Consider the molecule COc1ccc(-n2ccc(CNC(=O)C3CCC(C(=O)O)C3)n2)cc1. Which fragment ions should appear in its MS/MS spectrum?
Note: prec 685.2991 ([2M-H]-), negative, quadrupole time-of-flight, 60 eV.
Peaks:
[342.1465,1.00], [298.1573,0.32], [173.0724,0.13], [256.1076,0.08], [214.0607,0.06], [186.0754,0.05], [190.0998,0.05]
Ion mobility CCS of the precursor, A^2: 254.7
